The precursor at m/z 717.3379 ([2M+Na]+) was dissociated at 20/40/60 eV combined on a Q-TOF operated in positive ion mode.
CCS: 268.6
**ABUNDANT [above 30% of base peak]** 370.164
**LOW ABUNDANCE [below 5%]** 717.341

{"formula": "C20H21N5O", "fragments": "370.164 C20H21N5NaO+", "rdbe": "13"}
